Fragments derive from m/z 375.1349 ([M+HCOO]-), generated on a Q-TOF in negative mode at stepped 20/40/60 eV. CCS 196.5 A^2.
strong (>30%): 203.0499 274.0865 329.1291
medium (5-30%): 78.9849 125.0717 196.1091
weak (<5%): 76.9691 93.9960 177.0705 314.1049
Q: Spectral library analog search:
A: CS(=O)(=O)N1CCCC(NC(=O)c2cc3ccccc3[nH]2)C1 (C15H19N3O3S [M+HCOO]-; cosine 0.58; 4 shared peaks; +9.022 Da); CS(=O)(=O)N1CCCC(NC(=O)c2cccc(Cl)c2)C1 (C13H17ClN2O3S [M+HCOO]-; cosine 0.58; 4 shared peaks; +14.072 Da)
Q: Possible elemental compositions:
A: C18H22ClF3 (+1.5 ppm), C13H22N4O4S (+1.6 ppm), C11H25ClFN4O2P (-6.3 ppm); 58 CHNOPSFCl formulas within 10 ppm
Q: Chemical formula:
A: C13H22N4O4S
Q: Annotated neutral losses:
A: CH2O2 (formic acid from the adduct) to 329.1291
Q: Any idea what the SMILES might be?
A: CCc1noc(C)c1NC(=O)NC1CCCN(S(C)(=O)=O)C1
